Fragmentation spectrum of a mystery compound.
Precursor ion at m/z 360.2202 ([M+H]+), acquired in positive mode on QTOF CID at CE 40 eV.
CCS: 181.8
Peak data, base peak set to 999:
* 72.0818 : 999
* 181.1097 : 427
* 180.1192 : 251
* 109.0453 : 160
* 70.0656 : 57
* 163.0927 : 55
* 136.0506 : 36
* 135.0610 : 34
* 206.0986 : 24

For [M+H]+ the neutral molecule weighs 360.2202 - 1.0073 = 359.2129.
Formula: C19H26FN5O, +2.2 ppm, RDBE 9 (one of 28 candidates at 10 ppm).
Annotated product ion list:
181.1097 C8H13N4O+, loss of C11H14FN
180.1192 C11H15FN+, loss of C8H12N4O
163.0927 C11H12F+, loss of C8H15N5O
136.0506 C6H6N3O+, loss of C13H21FN2
135.0610 C9H8F+, loss of C10H19N5O
109.0453 C7H6F+, loss of C12H21N5O; fluorobenzyl
72.0818 C4H10N+, loss of C15H17FN4O
70.0656 C4H8N+, loss of C15H19FN4O; pyrrolinium (proline/pyrrolidine immonium)
Possible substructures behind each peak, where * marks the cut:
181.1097 *C(=O)Nc1ccn(CCN(C)C)n1
180.1192 *N1CCCC1Cc1ccc(F)cc1
163.0927 *CCCC(*)Cc1ccc(F)cc1
136.0506 *CCn1ccc(NC(*)=O)n1
We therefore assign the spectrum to N1(C(=O)Nc2ccn(CCN(C)C)n2)CCCC1Cc1ccc(F)cc1, a compound of formula C19H26FN5O.
